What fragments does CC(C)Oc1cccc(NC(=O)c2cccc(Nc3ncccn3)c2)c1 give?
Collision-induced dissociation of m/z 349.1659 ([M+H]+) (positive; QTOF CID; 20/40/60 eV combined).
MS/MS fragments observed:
strong (>30%): 198.067 [C11H8N3O+] 170.072 [C10H8N3+]
medium (5-30%): 349.166 [C20H21N4O2+] 307.120 [C17H15N4O2+] 143.061 172.087 [C10H10N3+]
weak (<5%): 92.050 [C6H6N+] 144.058 116.050 [C8H6N+] 169.064
